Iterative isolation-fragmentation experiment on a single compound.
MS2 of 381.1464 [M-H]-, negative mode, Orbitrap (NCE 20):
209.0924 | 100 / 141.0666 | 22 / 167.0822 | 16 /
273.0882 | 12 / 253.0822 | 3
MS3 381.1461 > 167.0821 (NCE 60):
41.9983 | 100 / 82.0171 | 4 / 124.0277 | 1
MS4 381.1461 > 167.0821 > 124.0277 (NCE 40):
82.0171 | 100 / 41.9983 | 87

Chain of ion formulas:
C18H22FN2O6- -(C10H11FO4)-> C8H11N2O2- -(C3H7)-> C5H4N2O2-
{"formula": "C18H23FN2O6", "smiles": "O=C(NC(C(=O)NC(CC(=O)O)C(=O)CF)C(C)C)OCc1ccccc1"}
